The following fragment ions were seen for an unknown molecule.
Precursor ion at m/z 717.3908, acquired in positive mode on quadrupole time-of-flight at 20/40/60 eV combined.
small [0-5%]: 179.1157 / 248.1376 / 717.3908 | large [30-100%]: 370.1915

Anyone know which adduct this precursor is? [2M+Na]+. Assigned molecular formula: C19H26FN3O2. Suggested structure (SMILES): CCCN1CCCN(C(=O)NC2CC(c3ccccc3F)C2)CC1=O. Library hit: 3-oxo-4-propyl-N-[(1r,3r)-3-(2-fluorophenyl)cyclobutyl]-1,4-diazepane-1-carboxamide.
